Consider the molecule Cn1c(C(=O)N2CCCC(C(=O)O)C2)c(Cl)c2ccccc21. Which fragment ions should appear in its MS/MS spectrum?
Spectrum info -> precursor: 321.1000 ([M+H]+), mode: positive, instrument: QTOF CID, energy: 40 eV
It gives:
123.001 / 27 | 164.027 / 32 | 192.022 / 100
CCS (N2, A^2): 168.1
